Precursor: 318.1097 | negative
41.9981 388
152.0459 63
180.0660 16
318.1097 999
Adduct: [M-H]-
Formula: C15H17N3O5
Fragments: 152.0459 C6H6N3O2-; 41.9981 CNO-
Smiles: COc1cc(OC)cc(C(=O)N2CCC3(C2)NC(=O)NC3=O)c1
Instrument: Orbitrap ID-X
Collision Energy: stepped or merged NCE 20/45/60
